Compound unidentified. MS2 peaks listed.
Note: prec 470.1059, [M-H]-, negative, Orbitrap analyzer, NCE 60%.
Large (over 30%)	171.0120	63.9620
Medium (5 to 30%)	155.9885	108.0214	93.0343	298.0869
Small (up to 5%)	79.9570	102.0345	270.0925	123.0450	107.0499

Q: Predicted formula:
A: C27H21NO5S
Q: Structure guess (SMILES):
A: COc1ccc(S(=O)(=O)Nc2cc(-c3c(O)ccc4ccccc34)c(O)c3ccccc23)cc1
